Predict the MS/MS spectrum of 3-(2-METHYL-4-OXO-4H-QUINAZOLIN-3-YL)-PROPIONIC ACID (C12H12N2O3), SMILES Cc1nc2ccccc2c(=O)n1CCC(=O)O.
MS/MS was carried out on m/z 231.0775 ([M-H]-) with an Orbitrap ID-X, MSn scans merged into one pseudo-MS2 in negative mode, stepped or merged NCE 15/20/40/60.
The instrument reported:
159.0560:100 41.9983:11 40.0190:9 65.9983:3 141.0456:3 117.0457:2
